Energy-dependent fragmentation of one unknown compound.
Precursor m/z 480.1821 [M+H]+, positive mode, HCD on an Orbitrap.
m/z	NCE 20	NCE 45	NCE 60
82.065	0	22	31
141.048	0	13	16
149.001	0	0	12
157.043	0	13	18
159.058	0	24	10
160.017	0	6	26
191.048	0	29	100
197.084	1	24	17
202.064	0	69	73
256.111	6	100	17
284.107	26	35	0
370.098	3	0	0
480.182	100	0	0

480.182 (C22H31ClN5O3S+) rules the low-energy spectrum, and 191.048 (C6H11N2O3S+) rules the high-energy one.
What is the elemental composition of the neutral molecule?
C22H30ClN5O3S
SMILES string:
O=S(=O)(c1cn(C(C)C)cn1)N1CCC(C(=O)N2CCN(c3cccc(Cl)c3)CC2)CC1
Identified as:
1-(3-CHLOROPHENYL)-4-(1-{[1-(PROPAN-2-YL)-1H-IMIDAZOL-4-YL]SULFONYL}PIPERIDINE-4-CARBONYL)PIPERAZINE
